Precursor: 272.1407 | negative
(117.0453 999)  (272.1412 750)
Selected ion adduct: [M-H]-. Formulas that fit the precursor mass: C7H21ClFN7O (-0.1 ppm), C15H19N3O2 (+0.9 ppm), C14H24ClNO2 (-5.8 ppm); 13 CHNOPSFCl formulas within 10 ppm. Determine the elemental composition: C15H19N3O2. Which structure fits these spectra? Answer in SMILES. CC(NC(=O)C(=O)Nc1ccc(C#N)cc1)C(C)(C)C. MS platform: Bruker timsTOF Pro 2. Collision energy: 20 eV. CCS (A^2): 172.3.
